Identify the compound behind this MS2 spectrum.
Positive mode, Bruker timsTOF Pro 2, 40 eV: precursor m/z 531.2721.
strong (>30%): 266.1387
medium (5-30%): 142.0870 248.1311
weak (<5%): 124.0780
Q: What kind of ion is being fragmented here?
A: [2M+H]+
Q: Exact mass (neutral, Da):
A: 265.1314
Q: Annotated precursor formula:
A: C28H39N2O8+
Q: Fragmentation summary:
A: 266.1387 C14H20NO4+; 142.0870 C7H12NO2+
Q: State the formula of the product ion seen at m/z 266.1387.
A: C14H20NO4+
Q: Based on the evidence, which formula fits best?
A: C14H19NO4
Q: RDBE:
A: 6
Q: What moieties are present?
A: carboxylic acid; amide; pyrrolidine
Q: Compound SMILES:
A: O=C(O)C1CC2CCC1N2C(=O)C1CC2CCC1O2
